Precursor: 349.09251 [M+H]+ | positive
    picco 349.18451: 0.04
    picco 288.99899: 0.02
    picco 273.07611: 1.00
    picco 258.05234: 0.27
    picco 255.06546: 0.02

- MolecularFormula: C17H16O8
- Anyone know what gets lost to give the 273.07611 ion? C2H4O3
- What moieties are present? carboxylic acid, ester, phenol, methoxy, benzene ring
- SMILES: COC(=O)c1c(O)cc(C)cc1Oc1c(OC)cc(O)cc1C(=O)O
- Instrument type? Orbitrap ID-X
- Which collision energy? 30% (normalized)
